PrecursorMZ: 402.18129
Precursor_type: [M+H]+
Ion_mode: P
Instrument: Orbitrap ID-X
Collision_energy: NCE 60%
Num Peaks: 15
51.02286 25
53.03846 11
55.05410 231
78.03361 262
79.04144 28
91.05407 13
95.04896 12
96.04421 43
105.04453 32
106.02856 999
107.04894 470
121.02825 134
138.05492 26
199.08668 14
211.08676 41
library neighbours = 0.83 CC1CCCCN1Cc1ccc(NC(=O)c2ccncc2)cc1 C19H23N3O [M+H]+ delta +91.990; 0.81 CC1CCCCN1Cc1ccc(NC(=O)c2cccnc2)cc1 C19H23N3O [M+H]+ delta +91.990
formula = C24H23N3O3
precursor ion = C24H24N3O3+
smiles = O=C(Nc1ccc(CNC(=O)c2ccccc2OCC2CC2)cc1)c1ccncc1
